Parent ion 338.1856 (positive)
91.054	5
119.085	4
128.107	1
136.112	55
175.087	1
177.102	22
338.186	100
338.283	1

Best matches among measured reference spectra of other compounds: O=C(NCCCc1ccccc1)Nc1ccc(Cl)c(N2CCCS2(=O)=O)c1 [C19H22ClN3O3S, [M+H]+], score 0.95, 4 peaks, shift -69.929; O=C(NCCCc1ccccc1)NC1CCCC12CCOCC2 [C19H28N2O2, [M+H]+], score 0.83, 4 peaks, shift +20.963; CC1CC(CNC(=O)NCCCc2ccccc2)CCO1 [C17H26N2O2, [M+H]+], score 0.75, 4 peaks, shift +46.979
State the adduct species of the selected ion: [M+H]+
Deduce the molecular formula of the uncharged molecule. C20H23N3O2
Lost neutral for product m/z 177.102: C10H11NO
Diagnostic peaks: 91.054 = benzyl/tropylium
SMILES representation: CCN1C(=O)Cc2cc(NC(=O)NCCCc3ccccc3)ccc21
Instrument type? Orbitrap ID-X
Energy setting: NCE 20%
